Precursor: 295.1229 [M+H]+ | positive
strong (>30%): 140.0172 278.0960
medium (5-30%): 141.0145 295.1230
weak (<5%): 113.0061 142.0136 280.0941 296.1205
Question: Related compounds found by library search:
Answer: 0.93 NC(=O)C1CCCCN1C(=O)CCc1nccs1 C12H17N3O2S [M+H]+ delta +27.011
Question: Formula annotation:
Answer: C13H18N4O2S
Question: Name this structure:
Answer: 5-({[5-(2,2-dimethylpropyl)-1,3,4-oxadiazol-2-yl]amino}methyl)thiophene-3-carboxamide
Question: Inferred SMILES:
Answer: CC(C)(C)Cc1nnc(NCc2cc(C(N)=O)cs2)o1
Question: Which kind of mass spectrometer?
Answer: Bruker timsTOF Pro 2
Question: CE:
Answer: 20 eV
Question: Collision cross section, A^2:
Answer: 173.5
